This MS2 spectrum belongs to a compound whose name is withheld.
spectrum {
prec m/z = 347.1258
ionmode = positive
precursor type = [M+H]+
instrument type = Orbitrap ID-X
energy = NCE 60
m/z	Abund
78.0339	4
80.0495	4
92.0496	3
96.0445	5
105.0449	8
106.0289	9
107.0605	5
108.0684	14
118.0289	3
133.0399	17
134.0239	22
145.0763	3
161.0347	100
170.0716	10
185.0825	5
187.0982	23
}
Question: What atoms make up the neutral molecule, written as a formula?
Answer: C18H14N6O2
Question: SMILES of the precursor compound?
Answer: O=C(Nc1ccc(Nc2ncccn2)cc1)c1cn[nH]c1-c1ccco1
